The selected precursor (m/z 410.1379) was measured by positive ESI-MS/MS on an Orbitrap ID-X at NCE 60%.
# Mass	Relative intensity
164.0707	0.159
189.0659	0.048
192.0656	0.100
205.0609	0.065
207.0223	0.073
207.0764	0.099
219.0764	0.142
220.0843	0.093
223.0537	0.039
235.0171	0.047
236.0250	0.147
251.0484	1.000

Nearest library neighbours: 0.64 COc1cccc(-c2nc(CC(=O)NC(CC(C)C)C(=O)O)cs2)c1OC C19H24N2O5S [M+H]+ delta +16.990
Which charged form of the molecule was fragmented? [M+H]+
Q: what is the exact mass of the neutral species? 409.1308
MolecularFormula: C18H23N3O6S
Formula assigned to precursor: C18H24N3O6S+
Note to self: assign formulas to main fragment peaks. 251.0484 C11H11N2O3S+; 236.0250 C10H8N2O3S+; 220.0843 C11H12N2O3+; 219.0764 C11H11N2O3+; 207.0764 C10H11N2O3+; 207.0223 C9H7N2O2S+; 205.0609 C10H9N2O3+; 189.0659 C10H9N2O2+
Which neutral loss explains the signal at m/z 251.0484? C7H13NO3
Structure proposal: O(C)c1cc2c(=O)nc(CSCC(=O)NC(C(=O)O)C(C)C)[nH]c2cc1OC
